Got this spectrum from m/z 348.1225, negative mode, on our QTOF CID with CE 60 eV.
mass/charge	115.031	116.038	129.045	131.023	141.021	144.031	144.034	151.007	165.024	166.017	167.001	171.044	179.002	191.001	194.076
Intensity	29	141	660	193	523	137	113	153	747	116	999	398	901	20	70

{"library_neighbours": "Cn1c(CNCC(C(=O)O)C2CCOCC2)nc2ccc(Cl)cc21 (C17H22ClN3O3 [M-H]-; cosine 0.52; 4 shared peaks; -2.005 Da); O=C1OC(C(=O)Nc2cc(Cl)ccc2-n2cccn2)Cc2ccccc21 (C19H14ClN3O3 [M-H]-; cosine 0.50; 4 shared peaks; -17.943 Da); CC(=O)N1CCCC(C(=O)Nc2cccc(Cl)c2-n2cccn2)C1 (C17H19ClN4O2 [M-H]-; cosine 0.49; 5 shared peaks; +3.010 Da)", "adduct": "[M-H]-", "neutral_mass": "349.1306", "candidate_formulas": "C13H24Cl2F3N3 (-0.5 ppm), C16H20ClN5O2 (-2.2 ppm), C14H16F5N5 (-8.0 ppm), C19H24ClNOS (+8.8 ppm), C12H23F3NO5P (+9.1 ppm); 73 CHNOPSFCl formulas within 10 ppm", "formula": "C16H20ClN5O2", "smiles": "CC(=O)Nc1ccc(Cl)cc1NC(=O)c1cn(CCC(C)C)nn1", "name": "N-(5-chloro-2-acetamidophenyl)-1-(3-methylbutyl)-1H-1,2,3-triazole-4-carboxamide"}
